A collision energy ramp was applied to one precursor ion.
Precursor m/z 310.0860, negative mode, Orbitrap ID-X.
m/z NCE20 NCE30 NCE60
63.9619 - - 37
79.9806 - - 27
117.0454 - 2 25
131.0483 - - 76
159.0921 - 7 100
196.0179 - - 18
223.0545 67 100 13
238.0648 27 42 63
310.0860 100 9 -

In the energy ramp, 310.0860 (C13H16N3O4S-) starts as the base peak and 159.0921 (C10H11N2-) ends as it.
{"adduct": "[M-H]-", "formula": "C13H17N3O4S", "smiles": "CC(NS(=O)(=O)c1ccc2c(cnn2C(C)C)c1)C(=O)O"}
